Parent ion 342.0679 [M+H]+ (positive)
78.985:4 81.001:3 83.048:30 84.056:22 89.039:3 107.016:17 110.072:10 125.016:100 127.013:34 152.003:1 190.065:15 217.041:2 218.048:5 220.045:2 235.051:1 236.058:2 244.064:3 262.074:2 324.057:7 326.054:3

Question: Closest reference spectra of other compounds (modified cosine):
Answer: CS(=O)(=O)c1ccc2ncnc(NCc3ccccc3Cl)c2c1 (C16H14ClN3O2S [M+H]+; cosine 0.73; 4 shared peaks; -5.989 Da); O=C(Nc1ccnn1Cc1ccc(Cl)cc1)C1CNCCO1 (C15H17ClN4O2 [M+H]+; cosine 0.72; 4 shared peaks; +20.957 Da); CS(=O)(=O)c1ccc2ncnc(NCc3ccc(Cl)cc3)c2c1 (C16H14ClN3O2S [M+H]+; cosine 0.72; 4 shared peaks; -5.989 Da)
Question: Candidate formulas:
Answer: C14H16ClN3O3S (+1.6 ppm), C9H16FN5O4S2 (-6.3 ppm), C14H19Cl2F2NS (+6.7 ppm), C10H20N3O4PS2 (-7.8 ppm); 106 CHNOPSFCl formulas within 10 ppm
Question: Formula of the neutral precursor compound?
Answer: C14H16ClN3O3S
Question: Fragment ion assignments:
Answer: 190.065 C6H12N3O2S+, 125.016 C7H6Cl+, 110.072 C5H8N3+, 107.016 C3H7O2S+, 84.056 C3H6N3+
Question: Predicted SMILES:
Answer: CS(=O)(=O)CCn1ccc(NC(=O)Cc2cccc(Cl)c2)n1
Question: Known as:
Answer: 2-(3-chlorophenyl)-N-[1-(2-methanesulfonylethyl)-1H-pyrazol-3-yl]acetamide
Question: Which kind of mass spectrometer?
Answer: Bruker timsTOF Pro 2
Question: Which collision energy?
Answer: 40 eV
Question: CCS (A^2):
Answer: 179.5
